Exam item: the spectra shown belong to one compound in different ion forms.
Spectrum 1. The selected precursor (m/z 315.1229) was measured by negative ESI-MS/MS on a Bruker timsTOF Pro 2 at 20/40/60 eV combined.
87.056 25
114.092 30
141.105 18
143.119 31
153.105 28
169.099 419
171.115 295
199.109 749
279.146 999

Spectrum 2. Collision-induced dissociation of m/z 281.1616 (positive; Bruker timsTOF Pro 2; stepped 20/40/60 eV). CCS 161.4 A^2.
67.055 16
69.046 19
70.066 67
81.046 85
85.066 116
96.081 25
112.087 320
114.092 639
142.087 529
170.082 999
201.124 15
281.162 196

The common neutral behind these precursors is 280.1535 from 315.1229 as [M+Cl]-, 280.1543 from 281.1616 as [M+H]+.
{"formula": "C13H20N4O3", "fragments": "from the [M+H]+ precursor, 170.082 C8H12NO3+, 142.087 C7H12NO2+, 114.092 C6H12NO+, 112.087 C5H10N3+, 85.066 C5H9O+", "smiles": "CN(Cc1ncc[nH]1)C(=O)CN1CCCCC(O)C1=O"}
